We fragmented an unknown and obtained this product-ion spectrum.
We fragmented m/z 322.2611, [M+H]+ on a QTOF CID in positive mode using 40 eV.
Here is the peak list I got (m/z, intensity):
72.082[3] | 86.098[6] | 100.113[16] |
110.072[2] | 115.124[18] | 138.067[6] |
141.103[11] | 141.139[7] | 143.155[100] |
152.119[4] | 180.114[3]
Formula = C17H31N5O
Smiles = CCCN1CCCN(C(=O)Nc2c(C)nn(C(C)C)c2C)CC1
